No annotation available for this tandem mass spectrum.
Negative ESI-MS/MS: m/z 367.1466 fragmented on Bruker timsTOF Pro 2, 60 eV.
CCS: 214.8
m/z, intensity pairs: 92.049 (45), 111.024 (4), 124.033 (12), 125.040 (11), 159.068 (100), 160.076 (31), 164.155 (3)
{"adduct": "[M-H]-", "formula": "C21H21FN2O3", "smiles": "O=C(NC1CCCOc2c(F)cccc21)c1ccc(NC(=O)C2CC2)cc1"}
